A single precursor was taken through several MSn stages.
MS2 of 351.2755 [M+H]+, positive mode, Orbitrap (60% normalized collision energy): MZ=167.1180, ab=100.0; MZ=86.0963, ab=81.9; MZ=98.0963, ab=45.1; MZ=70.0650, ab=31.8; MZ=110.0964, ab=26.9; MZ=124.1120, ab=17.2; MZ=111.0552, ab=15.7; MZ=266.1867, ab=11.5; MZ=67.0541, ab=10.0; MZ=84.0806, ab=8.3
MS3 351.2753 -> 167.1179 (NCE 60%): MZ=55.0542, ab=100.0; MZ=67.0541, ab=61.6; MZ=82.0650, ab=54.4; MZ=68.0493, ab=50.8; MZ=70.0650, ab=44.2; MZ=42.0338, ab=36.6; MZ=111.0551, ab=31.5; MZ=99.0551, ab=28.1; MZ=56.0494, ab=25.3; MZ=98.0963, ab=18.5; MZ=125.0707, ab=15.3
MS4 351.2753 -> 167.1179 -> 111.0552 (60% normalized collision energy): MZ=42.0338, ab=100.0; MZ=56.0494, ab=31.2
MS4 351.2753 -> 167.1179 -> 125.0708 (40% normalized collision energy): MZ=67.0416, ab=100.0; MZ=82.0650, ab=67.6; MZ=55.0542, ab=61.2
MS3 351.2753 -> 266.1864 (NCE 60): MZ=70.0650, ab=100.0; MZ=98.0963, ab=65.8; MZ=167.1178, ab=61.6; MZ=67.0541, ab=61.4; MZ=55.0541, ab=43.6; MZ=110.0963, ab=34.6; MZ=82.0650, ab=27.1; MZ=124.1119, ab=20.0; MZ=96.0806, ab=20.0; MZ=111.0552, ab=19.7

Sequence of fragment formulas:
C19H35N4O2+ -(C10H20N2O)-> C9H15N2O+ -(C4H8)-> C5H7N2O+
C19H35N4O2+ -(C10H20N2O)-> C9H15N2O+ -(C3H6)-> C6H9N2O+
C19H35N4O2+ -(C5H11N)-> C14H24N3O2+
{"formula": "C19H34N4O2", "smiles": "CN1C2CCC1CN(C(=O)C(=O)NCC(C)(C)N1CCCCC1)CC2"}
